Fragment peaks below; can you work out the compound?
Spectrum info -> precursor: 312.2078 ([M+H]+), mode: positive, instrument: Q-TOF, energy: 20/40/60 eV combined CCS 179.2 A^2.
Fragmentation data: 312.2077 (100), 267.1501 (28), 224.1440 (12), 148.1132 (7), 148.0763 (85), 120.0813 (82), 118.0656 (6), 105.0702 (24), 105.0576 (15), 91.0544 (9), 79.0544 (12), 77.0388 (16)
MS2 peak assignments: 267.1501 C17H19N2O+, 148.0763 C9H10NO+, 120.0813 C8H10N+, 105.0702 C8H9+, 77.0388 C6H5+
Which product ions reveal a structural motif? 91.0544 = benzyl/tropylium; 77.0388 = phenyl
Which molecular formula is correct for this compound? C19H25N3O
Key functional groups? amide, tertiary amine, aniline nitrogen, benzene ring
Give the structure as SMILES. CN(C)Cc1ccccc1CNC(=O)c1cccc(N(C)C)c1
Name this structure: 3-(dimethylamino)-N-({2-[(dimethylamino)methyl]phenyl}methyl)benzamide
